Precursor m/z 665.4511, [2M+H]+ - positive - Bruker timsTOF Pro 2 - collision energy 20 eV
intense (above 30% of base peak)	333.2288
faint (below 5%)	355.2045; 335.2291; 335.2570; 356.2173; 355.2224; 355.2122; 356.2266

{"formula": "C18H28N4O2", "precursor_ion": "C36H57N8O4+", "fragments": "333.2288 C18H29N4O2+"}
